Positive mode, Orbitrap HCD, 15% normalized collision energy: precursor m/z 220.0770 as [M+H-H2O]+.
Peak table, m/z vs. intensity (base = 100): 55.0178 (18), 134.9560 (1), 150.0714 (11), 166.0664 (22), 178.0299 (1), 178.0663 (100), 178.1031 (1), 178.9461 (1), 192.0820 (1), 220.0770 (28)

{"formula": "C12H12FNO3", "smiles": "O=C(O)CCN1C(=O)CCc2cc(F)ccc21"}
